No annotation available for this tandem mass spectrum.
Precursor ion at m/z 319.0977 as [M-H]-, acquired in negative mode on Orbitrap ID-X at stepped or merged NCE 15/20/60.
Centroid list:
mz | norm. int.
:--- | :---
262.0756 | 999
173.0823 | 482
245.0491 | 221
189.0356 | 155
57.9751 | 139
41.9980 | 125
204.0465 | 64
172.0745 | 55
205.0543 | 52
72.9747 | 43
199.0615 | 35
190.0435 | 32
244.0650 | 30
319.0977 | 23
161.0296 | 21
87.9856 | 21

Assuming [M-H]-, subtracting the adduct gives 319.0977 + 1.0073 = 320.1050 Da for the neutral.
5 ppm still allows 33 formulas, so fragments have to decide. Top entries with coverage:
C10H14F2N6O4 +1.6 ppm, 90%
C13H16N6O2S -1.8 ppm, 100%
C8H16F4N6OS +2.3 ppm, 100%
C15H17ClN4O2 +3.0 ppm, 70%
C14H17N4O3P +3.6 ppm, 70%
Equal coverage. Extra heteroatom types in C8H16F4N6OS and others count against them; C13H16N6O2S stands (-1.8 ppm, RDBE 9).
MS2 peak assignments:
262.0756 C11H12N5OS-, loss of C2H3NO
245.0491 C11H9N4OS-, loss of C2H6N2O
205.0543 C9H9N4S-, loss of C4H6N2O2
204.0465 C9H8N4S-, loss of C4H7N2O2
189.0356 C9H7N3S-, loss of C4H8N3O2
57.9751 CNS-, loss of C12H15N5O2
41.9980 CNO-, loss of C12H15N5OS; cyanate
Likely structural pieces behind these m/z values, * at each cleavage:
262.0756 *NC(=O)CSc1nnc(-c2ccc(C)cc2)n1N
245.0491 *C(=O)CSc1nnc(-c2ccc(C)cc2)n1N
205.0543 *Sc1nnc(-c2ccc(C)cc2)n1N
204.0465 *Sc1nnc(-c2ccc(C)cc2)n1N
Conclusion: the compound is CNC(=O)NC(=O)CSc1nnc(-c2ccc(C)cc2)n1N, formula C13H16N6O2S.
